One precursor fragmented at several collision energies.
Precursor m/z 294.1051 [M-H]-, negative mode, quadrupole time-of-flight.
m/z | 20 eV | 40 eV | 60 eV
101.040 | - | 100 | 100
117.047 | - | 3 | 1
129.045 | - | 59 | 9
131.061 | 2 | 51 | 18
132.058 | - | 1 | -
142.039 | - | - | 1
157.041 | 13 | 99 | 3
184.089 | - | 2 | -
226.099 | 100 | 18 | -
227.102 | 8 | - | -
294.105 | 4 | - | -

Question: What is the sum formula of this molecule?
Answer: C14H15F2N3O2
Question: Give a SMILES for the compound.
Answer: c1(CC(=O)N2CCC(OC(F)F)C2)n[nH]c2ccccc12
